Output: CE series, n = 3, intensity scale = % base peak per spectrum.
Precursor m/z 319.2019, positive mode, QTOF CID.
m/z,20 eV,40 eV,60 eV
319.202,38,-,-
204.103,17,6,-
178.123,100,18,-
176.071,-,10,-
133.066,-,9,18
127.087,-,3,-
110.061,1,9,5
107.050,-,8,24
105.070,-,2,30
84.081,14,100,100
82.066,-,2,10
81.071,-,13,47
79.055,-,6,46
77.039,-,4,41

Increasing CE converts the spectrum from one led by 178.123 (C11H16NO+) to one led by 84.081 (C5H10N+).
Which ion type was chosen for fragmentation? [M+H]+
Peak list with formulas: 204.103 C12H14NO2+, 178.123 C11H16NO+, 176.071 C10H10NO2+, 133.066 C9H9O+, 107.050 C7H7O+, 105.070 C8H9+, 84.081 C5H10N+, 82.066 C5H8N+
So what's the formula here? C18H26N2O3
Which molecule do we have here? 4-phenoxy-N-[(1r,4r)-4-hydroxycyclohexyl]piperidine-1-carboxamide
Structure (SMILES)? O=C(NC1CCC(O)CC1)N1CCC(Oc2ccccc2)CC1
